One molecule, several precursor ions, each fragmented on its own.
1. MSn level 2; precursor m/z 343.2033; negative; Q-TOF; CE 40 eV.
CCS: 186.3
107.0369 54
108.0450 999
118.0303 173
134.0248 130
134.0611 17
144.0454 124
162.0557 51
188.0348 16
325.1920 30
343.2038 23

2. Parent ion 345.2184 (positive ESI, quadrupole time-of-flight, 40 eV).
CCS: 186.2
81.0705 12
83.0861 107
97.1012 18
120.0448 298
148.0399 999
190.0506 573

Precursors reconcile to 344.2106 from 343.2033 as [M-H]-, 344.2111 from 345.2184 as [M+H]+.
Provide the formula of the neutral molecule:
C20H28N2O3
What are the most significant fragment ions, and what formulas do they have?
from the [M+H]+ precursor, 190.0506 C10H8NO3+, 148.0399 C8H6NO2+, 120.0448 C7H6NO+, 83.0861 C6H11+
SMILES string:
CC(C)(C)C1CCCCC1NC(=O)CC1Oc2ccccc2NC1=O
